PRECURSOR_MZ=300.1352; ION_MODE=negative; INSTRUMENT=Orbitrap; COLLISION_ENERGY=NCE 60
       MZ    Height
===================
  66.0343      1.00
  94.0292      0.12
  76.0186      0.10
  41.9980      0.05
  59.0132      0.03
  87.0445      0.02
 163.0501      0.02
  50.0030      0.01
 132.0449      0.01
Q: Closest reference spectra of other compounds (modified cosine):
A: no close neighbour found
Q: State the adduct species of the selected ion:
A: [M-H]-
Q: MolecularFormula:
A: C16H19N3O3
Q: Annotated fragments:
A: 94.0292 C5H4NO-; 76.0186 C5H2N-; 66.0343 C4H4N-; 59.0132 C2H3O2-; 41.9980 CNO-
Q: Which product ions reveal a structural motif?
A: 41.9980 = cyanate
Q: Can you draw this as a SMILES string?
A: O=C(NCCn1cccc1)c1ccc(OC2CCOC2)nc1
